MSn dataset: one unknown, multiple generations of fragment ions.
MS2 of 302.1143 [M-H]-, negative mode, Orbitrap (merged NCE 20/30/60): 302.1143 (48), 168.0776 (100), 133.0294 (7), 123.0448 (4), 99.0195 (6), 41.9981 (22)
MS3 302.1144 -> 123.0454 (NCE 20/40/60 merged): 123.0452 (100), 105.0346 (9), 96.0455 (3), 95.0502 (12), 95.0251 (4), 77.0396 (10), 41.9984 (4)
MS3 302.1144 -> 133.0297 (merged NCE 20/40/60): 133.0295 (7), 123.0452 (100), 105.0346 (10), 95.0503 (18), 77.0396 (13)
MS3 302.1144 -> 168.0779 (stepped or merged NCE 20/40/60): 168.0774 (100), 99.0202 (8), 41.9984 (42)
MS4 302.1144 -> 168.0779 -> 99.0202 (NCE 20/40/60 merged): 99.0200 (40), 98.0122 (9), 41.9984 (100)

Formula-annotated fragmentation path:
C15H16N3O4- -(C8H9N3O2)-> C7H7O2-
C15H16N3O4- -(C7H11N3O2)-> C8H5O2-
C15H16N3O4- -(C8H6O2)-> C7H10N3O2- -(C4H7N)-> C3H3N2O2-
Formula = C15H17N3O4
Smiles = N1C(=O)NC(=O)C12CCCN(C(=O)Cc1ccc(O)cc1)C2
